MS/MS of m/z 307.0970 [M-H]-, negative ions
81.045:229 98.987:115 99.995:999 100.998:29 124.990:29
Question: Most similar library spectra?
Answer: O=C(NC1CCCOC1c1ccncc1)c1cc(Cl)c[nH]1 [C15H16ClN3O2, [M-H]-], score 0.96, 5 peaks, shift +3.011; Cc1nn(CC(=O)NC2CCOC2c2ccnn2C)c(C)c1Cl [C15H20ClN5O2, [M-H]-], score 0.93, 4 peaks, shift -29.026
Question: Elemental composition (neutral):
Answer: C14H17ClN4O2
Question: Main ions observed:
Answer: 99.995 C4H3ClN-; 98.987 C4H2ClN-; 81.045 C4H5N2-
Question: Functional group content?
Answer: amide; morpholine; pyrazole; aryl chloride
Question: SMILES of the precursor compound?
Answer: Cc1cnn(CC2CN(C(=O)c3cc(Cl)c[nH]3)CCO2)c1
Question: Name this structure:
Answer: 4-(4-chloro-1H-pyrrole-2-carbonyl)-2-[(4-methyl-1H-pyrazol-1-yl)methyl]morpholine
Question: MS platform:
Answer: Bruker timsTOF Pro 2
Question: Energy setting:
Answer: 60 eV
Question: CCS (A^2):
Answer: 169.3
